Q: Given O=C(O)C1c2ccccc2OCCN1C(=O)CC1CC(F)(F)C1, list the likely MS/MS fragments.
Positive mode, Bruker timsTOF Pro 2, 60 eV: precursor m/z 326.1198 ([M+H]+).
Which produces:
INTENSE, above 30% of base peak:
148.0765
MODERATE, 5-30%:
77.0202 [C3H3F2+] 77.0391 [C6H5+] 85.0450 [C5H6F+] 91.0545 [C7H7+] 103.0546 [C8H7+] 120.0451 121.0658 131.0497
FAINT, below 5%:
91.0357 [C4H5F2+] 93.0702 [C7H9+] 107.0499 119.0497 120.0816 133.0532 146.0607 156.0817 [C8H11FNO+]
CCS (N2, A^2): 169.6
